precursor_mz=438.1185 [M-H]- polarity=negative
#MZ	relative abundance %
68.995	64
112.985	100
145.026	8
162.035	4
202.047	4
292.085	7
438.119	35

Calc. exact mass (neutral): 439.1274. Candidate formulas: C13H18F4N9O2P (+0.1 ppm), C14H31FNO7PS2 (-1.3 ppm), C12H22F4N5O6P (+3.2 ppm), C21H21ClF3N3O2 (-3.8 ppm), C11H18F5N7O6 (+4.3 ppm); 120 CHNOPSFCl formulas within 5 ppm. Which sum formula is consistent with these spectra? C21H21ClF3N3O2. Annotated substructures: amide, tertiary amine, benzene ring, pyrrolidine, trifluoromethyl, aryl chloride. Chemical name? CCR2 antagonist 4. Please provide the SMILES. O=C(CNC(=O)c1cccc(C(F)(F)F)c1)NC1CCN(Cc2ccc(Cl)cc2)C1. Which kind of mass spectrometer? Orbitrap ID-X. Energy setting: merged NCE 20/30/60.
